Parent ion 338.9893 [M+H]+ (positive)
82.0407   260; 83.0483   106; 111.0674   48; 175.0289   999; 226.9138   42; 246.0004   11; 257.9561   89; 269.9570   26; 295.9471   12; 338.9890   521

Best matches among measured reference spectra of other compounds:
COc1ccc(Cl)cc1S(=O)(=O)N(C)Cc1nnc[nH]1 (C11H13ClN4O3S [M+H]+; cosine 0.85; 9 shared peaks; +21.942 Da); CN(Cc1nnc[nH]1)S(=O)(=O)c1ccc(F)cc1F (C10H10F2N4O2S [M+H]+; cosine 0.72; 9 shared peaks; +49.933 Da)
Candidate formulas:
C13H2ClF3N4O2 (+0.5 ppm), C13H7O9P (-2.2 ppm), C10H9Cl2FN4O2S (+3.8 ppm), C12H6N2O8S (-7.3 ppm); 117 CHNOPSFCl formulas within 10 ppm
Molecular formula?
C10H9Cl2FN4O2S
Deduced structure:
CN(Cc1nnc[nH]1)S(=O)(=O)c1c(Cl)cc(F)cc1Cl
Annotated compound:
2,6-dichloro-4-fluoro-N-methyl-N-[(4H-1,2,4-triazol-3-yl)methyl]benzene-1-sulfonamide
Instrument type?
Bruker timsTOF Pro 2
Energy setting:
20 eV
Collision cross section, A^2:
169.0
